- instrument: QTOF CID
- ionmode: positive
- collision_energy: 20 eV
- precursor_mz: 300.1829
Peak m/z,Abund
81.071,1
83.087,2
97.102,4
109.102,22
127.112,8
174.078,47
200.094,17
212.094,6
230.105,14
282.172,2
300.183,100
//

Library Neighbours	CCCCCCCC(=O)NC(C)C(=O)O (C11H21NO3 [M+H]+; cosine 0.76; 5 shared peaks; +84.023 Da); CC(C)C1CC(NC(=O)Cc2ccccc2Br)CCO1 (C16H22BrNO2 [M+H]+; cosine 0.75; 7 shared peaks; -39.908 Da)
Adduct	[M+H]+
Neutral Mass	299.1746
Formula	C16H21N5O
Smiles	CC(C)C1CC(Nc2nccc(-c3cnccn3)n2)CCO1
